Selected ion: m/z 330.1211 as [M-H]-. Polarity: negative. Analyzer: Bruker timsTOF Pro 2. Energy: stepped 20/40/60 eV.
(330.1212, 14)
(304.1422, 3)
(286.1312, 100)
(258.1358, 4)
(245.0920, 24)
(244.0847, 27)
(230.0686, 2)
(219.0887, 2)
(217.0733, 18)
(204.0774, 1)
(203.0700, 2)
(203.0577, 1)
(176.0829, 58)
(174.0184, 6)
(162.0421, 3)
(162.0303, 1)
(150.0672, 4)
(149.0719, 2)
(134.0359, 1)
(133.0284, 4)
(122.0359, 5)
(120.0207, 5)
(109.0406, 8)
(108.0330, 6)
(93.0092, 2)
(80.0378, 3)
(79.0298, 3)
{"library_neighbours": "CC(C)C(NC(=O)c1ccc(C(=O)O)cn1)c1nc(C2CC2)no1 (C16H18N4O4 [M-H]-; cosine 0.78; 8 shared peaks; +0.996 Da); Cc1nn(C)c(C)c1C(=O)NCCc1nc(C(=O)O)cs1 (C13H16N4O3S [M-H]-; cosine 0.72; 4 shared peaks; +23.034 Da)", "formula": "C15H17N5O4", "smiles": "CC(C)C(NC(=O)c1cnc(C(=O)O)cn1)c1nc(C2CC2)no1", "name": "5-{[1-(3-cyclopropyl-1,2,4-oxadiazol-5-yl)-2-methylpropyl]carbamoyl}pyrazine-2-carboxylic acid"}
